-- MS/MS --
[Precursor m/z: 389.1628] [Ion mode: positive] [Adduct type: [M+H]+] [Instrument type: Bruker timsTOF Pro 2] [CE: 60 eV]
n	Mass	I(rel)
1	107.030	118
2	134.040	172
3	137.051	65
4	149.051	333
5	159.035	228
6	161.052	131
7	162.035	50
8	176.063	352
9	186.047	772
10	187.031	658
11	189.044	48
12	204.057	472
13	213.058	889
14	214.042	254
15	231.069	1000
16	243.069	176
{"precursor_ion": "C19H22FN4O4+", "formula": "C19H21FN4O4", "groups": "alcohol, benzene ring, pyrazole, pyrimidine, aryl fluoride", "smiles": "O=c1c2cnn(-c3ccc(F)cc3)c2ncn1CC(O)COC1CCOCC1"}
